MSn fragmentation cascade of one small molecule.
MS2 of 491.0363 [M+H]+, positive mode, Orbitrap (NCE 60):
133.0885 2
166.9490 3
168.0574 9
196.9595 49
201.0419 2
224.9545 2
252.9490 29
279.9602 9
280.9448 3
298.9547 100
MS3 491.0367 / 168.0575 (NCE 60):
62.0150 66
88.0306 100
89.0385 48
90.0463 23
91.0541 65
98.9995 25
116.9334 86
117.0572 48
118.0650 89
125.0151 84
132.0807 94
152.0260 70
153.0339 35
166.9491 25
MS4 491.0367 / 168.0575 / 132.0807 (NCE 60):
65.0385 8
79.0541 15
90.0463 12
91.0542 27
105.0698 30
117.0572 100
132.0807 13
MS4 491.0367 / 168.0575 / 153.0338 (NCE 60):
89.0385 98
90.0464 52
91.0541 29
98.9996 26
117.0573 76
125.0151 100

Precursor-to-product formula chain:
C22H21BrClN2O4+, minus C13H10BrNO4 gives C9H11ClN+, minus ClH gives C9H10N+
C22H21BrClN2O4+, minus C13H10BrNO4 gives C9H11ClN+, minus CH3 gives C8H8ClN+
Determine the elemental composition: C22H20BrClN2O4. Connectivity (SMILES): COc1cc(Br)cc2cc(C(=O)N3CCN(c4ccc(C)c(Cl)c4)CC3)c(=O)oc12. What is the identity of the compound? 6-bromo-3-{[4-(3-chloro-4-methylphenyl)piperazin-1-yl]carbonyl}-8-methoxy-2H-chromen-2-one.
